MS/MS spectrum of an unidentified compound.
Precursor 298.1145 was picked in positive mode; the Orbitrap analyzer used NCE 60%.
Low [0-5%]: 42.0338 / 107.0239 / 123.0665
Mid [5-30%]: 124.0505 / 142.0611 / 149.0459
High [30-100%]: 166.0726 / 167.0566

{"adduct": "[M]+", "neutral_losses": "C5H8O4 (an anhydropentose) to 166.0726", "formula": "C11H16N5O5+", "smiles": "Cn1c[n+](C2OC(CO)C(O)C2O)c2[nH]c(N)nc(=O)c21"}
